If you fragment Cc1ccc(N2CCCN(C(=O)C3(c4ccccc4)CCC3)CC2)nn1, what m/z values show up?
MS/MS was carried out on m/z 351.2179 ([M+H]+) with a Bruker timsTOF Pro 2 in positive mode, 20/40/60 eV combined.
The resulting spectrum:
peak_list = [
    (351.2184, 100),
    (131.0862, 41),
    (103.0546, 23),
    (193.1454, 19),
    (91.0545, 16),
    (150.1034, 6),
    (116.0623, 4),
    (323.1870, 4),
    (129.0705, 3),
    (136.0879, 3),
    (122.0717, 2)
]
CCS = 176.5
